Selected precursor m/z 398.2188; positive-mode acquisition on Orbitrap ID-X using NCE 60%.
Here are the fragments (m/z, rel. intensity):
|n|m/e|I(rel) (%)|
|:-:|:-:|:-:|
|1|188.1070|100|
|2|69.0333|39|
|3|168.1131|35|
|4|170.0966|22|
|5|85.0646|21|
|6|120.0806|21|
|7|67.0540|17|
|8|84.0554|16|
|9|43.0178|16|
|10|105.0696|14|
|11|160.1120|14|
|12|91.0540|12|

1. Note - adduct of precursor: [M+H]+
2. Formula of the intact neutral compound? C21H27N5O3
3. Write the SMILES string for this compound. O=C(Nc1cnn(CC2CCCO2)c1)NC(CN1CCCC1=O)c1ccccc1
